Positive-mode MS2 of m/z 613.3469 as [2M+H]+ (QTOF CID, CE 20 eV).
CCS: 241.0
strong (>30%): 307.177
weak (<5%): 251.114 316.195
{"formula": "C15H22N4O3", "fragments": "307.177 C15H23N4O3+; 251.114 C11H15N4O3+", "groups": "amide, lactam, methoxy, pyrimidine", "smiles": "CC(C)(C)N1CC(CNC(=O)c2cc(OC)ncn2)CC1=O"}
